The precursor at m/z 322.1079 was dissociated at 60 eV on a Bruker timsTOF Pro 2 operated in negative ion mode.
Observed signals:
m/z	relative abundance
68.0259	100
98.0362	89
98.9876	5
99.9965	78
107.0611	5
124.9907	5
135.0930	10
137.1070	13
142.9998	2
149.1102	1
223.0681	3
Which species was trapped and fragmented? [M-H]-. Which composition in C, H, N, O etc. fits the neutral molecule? C14H18ClN5O2. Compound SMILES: O=C(NC1CCCCC1n1cc(CO)nn1)c1cc(Cl)c[nH]1.
